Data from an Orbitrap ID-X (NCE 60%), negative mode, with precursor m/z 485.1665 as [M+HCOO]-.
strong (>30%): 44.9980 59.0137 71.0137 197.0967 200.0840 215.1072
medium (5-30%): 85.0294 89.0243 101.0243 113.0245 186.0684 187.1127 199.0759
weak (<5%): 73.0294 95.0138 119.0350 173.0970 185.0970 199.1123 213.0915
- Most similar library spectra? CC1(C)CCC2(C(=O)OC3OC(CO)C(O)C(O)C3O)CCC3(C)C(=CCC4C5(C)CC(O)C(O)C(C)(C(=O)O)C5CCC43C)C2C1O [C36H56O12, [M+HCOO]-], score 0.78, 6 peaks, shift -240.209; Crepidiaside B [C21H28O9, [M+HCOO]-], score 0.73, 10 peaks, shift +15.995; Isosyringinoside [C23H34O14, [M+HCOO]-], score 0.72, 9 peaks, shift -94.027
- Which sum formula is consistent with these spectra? C21H28O10
- Give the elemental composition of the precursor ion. C22H29O12-
- Proposed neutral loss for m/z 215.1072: C8H14O10
- Which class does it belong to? Organooxygen compounds / Carbohydrates and carbohydrate conjugates
- Biosynthetic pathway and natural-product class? Terpenoids / Sesquiterpenoids / Guaiane sesquiterpenoids
- Functional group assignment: lactone; ketone; alcohol; glycoside
- Identify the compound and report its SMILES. CC1=C2C(=O)C=C(COC3OC(CO)C(O)C(O)C3O)C2C2OC(=O)C(C)C2C(O)C1
- Any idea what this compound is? Cichorioside B
